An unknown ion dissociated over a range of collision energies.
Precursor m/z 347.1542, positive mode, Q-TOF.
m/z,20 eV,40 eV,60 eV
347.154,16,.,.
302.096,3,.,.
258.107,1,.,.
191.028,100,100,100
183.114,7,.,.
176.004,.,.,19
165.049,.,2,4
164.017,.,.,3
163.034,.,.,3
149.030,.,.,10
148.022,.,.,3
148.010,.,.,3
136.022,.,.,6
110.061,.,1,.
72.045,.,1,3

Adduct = [M+H]+
Formula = C17H22N4O2S
Name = N1,N1-dimethyl-N4-(3-methyl-2,3-dihydro-1,3-benzothiazol-2-ylidene)piperidine-1,4-dicarboxamide
Smiles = CN(C)C(=O)N1CCC(C(=O)N=c2sc3ccccc3n2C)CC1
